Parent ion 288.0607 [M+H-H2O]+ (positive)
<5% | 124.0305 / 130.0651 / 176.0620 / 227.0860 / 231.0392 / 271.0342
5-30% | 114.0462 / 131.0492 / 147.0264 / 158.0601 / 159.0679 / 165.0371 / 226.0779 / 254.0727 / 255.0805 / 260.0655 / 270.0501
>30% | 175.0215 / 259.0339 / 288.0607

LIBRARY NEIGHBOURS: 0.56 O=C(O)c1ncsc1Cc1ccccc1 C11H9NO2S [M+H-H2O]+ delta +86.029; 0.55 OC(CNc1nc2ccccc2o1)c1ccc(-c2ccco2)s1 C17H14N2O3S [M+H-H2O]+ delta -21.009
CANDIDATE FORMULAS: C10H15ClF3NO4 (-0.6 ppm), C8H11F4N3O5 (+1.7 ppm), C14H12FN3O2S (+1.8 ppm), C7H20N3O4PS2 (+2.3 ppm), C19H9F2NO (-4.0 ppm); 26 CHNOPSFCl formulas within 5 ppm
FORMULA: C14H12FN3O2S
FRAGMENTS: 175.0215 C10H7OS+; 147.0264 C9H7S+; 114.0462 C4H5FN3+
RDBE: 10
GROUPS: alcohol; furan; thiophene; pyrimidine; aryl fluoride
SMILES: OC(CNc1ncc(F)cn1)c1ccc(-c2ccco2)s1
NAME: 2-[(5-fluoropyrimidin-2-yl)amino]-1-[5-(furan-2-yl)thiophen-2-yl]ethan-1-ol
INSTRUMENT: Orbitrap ID-X
COLLISION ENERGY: 30% (normalized)
